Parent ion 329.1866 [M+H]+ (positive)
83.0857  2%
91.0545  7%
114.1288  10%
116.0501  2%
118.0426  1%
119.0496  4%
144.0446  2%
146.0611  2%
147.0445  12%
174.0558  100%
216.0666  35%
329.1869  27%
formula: C19H24N2O3
fragments: 216.0666 C12H10NO3+; 174.0558 C10H8NO2+; 147.0445 C9H7O2+
smiles: Cc1ccc2c(c1)C(=O)N(CCC(=O)N(C)CC1CCCC1)C2=O
instrument: Bruker timsTOF Pro 2
collision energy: 20/40/60 eV combined
ccs: 183.9
